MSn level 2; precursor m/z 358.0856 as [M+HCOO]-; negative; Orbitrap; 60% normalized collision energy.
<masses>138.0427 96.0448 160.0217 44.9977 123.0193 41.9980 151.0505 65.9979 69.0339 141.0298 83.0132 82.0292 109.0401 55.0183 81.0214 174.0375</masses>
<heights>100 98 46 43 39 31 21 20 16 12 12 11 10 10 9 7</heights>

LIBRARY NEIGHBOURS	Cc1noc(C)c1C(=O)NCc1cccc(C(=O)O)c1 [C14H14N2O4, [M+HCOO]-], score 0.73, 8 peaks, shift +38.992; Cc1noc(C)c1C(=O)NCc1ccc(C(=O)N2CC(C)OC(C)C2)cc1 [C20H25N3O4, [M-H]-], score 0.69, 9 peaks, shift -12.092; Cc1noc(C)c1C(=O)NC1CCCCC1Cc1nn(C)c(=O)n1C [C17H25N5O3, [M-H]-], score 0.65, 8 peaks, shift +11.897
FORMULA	C16H15N3O2S
PRECURSOR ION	C17H16N3O4S-
FRAGMENTS	160.0217 C9H6NS-; 138.0427 C6H6N2O2-; 96.0448 C5H6NO-
RDBE	11
SMILES	s1cccc1-c1cc(CNC(=O)c2c(C)noc2C)ccn1
